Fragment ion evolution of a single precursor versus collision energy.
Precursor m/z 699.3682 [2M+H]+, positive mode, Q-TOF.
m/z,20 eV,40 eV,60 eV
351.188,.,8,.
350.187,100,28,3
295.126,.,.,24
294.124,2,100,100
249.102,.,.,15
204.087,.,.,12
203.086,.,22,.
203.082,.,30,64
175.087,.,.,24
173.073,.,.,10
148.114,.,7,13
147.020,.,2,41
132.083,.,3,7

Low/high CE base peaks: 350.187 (C21H24N3O2+) / 294.124 (C17H16N3O2+).
formula: C21H23N3O2
smiles: CC1CC1N(C(=O)c1cnc2onc(C(C)(C)C)c2c1)c1ccccc1
